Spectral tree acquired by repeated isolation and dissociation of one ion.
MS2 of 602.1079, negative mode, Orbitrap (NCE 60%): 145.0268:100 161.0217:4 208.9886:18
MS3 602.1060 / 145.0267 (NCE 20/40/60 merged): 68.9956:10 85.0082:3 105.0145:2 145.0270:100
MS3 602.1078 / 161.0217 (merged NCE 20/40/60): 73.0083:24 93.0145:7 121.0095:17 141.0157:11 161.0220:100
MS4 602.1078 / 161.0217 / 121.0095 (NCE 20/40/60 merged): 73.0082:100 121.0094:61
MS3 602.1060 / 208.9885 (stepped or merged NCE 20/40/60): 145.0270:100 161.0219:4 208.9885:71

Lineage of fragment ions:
C27H22F6NO6S-, minus C20H18F3NO6S gives C7H4F3-
C27H22F6NO6S-, minus C20H18F3NO5S gives C7H4F3O-, minus F2H2 gives C7H2FO-
C27H22F6NO6S-, minus C20H18F3NO4 gives C7H4F3O2S-
1. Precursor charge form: [M-H]-
2. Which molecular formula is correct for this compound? C27H23F6NO6S
3. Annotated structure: CC(C)(CC1CN(S(=O)(=O)c2cccc(C(F)(F)F)c2)c2cc(-c3cc(F)cc(OC(F)F)c3)ccc2O1)C(=O)O
4. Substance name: Cintirorgon
